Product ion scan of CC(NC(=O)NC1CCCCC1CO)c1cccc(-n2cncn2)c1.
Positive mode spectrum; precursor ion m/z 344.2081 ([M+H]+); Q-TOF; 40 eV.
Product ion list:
93.070 <30>
95.086 <599>
118.066 <21>
130.123 <231>
145.077 <56>
157.065 <41>
172.088 <999>
189.114 <29>
215.094 <140>
Collision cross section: 181.0
